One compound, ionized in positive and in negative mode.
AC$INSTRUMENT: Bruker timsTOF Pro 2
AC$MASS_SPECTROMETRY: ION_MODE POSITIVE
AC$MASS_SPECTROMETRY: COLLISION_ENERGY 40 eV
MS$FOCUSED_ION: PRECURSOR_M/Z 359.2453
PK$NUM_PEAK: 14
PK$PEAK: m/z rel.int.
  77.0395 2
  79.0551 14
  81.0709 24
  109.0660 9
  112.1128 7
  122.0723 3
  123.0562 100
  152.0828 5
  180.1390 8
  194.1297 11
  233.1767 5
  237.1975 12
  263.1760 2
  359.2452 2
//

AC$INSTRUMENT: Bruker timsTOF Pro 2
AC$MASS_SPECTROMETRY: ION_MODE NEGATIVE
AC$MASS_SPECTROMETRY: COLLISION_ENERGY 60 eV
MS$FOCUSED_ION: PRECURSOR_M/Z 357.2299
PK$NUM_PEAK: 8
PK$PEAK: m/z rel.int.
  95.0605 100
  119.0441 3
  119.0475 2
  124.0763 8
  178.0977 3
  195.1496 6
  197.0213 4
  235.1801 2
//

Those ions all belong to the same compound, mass 358.2380 from 359.2453 as [M+H]+; 358.2372 from 357.2299 as [M-H]-.
1. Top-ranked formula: C20H30N4O2
2. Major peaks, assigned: from the [M+H]+ precursor, 237.1975 C14H25N2O+; 194.1297 C10H16N3O+; 123.0562 C6H7N2O+; 81.0709 C6H9+; 79.0551 C6H7+
3. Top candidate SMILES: Cc1nc(C(=O)N2CC(C)CN(C(=O)C3(C4CC4)CC3)CC2C)c(C)[nH]1
